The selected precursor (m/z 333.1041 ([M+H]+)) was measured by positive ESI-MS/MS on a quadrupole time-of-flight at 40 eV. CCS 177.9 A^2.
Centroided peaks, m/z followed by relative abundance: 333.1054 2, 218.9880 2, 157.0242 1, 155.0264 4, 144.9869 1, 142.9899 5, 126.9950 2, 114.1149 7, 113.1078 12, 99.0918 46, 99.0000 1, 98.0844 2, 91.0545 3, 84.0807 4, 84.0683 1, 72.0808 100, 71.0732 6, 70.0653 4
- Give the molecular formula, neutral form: C14H21ClN2O3S
- Resolved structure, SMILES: CCOc1cc(S(=O)(=O)N2CCN(CC)CC2)ccc1Cl
- Annotated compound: 1-(4-chloro-3-ethoxybenzenesulfonyl)-4-ethylpiperazine
